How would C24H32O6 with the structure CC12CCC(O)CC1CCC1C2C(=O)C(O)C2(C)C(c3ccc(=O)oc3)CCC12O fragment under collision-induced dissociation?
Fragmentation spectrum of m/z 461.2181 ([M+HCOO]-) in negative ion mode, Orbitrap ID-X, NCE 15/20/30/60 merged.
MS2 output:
[44.998:99] [261.149:3] [277.144:15] [353.212:5]
[371.223:5] [397.202:6] [415.212:100] [461.218:7]
